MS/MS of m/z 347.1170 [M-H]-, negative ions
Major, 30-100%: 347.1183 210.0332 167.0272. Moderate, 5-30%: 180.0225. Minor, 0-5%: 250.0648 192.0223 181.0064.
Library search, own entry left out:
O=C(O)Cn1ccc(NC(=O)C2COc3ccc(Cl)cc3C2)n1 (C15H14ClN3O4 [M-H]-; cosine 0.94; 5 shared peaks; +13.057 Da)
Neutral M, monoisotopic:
348.1241
Possible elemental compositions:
C18H21ClN2O3 (+0.6 ppm), C12H25FO8S (-3.3 ppm), C15H28Cl2F2S (-4.0 ppm), C16H20ClF3N2O (+7.6 ppm), C14H25N2O4PS (-8.6 ppm); 88 CHNOPSFCl formulas within 10 ppm
What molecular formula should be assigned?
C18H21ClN2O3
Write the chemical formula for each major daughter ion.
210.0332 C10H9ClNO2-; 180.0225 C9H7ClNO-; 167.0272 C9H8ClO-
Annotation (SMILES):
Cc1noc(C)c1C(C)(C)NC(=O)C1COc2ccc(Cl)cc2C1
Which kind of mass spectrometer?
Bruker timsTOF Pro 2
Collision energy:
20 eV
CCS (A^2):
183.7
